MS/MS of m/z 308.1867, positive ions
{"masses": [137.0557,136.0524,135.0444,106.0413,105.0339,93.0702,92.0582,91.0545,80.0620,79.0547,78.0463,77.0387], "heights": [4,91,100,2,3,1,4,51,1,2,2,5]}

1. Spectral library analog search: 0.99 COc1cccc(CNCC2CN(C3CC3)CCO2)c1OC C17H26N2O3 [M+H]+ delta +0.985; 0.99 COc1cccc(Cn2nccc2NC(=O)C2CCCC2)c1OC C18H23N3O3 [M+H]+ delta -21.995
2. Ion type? [M+H]+
3. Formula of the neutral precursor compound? C17H25NO4
4. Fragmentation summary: 136.0524 C8H8O2+; 135.0444 C8H7O2+; 91.0545 C7H7+; 77.0387 C6H5+
5. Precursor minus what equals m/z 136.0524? C9H18NO2
6. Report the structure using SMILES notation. CCC1OCCCC1C(=O)NCc1cccc(OC)c1OC
7. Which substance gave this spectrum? N-[(2,3-dimethoxyphenyl)methyl]-2-ethyloxane-3-carboxamide
8. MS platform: Bruker timsTOF Pro 2
9. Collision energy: 60 eV
10. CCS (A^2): 172.3
